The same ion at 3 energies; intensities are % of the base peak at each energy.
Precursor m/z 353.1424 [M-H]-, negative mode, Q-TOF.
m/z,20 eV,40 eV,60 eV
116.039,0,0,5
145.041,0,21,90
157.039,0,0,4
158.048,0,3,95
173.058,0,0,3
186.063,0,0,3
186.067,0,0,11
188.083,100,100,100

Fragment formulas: 188.083 C10H10N3O-, 186.067 C10H8N3O-, 158.048 C9H6N2O-, 145.041 C8H5N2O-. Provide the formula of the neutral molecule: C19H19FN4O2. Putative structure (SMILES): CN(Cc1nc2ccccc2c(=O)[nH]1)C(=O)NCCc1ccccc1F.
